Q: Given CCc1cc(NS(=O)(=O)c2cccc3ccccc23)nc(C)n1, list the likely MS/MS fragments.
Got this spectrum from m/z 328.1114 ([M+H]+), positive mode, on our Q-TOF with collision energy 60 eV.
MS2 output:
77.0390; 5.5% = C6H5+ / 81.0450; 2.5% / 95.0610; 9.3% = C5H7N2+ / 96.0683; 4.9% / 101.0396; 3.1% / 115.0552; 4.5% / 126.0472; 5.2% = C10H6+ / 127.0552; 100.0% = C10H7+ / 138.1026; 2.1% = C7H12N3+
CCS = 177.8
